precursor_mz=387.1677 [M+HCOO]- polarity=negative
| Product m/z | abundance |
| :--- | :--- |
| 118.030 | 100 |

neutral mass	342.1692
candidate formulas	C18H22N4O3 (+0.9 ppm), C13H25F3N4OS (-1.8 ppm), C16H29F3S2 (+9.4 ppm); 49 CHNOPSFCl formulas within 10 ppm
formula	C18H22N4O3
smiles	O=C(NC1CCN(C(=O)NCc2noc3ccccc23)CC1)C1CC1
instrument	Bruker timsTOF Pro 2
collision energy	20 eV
ccs	194.2
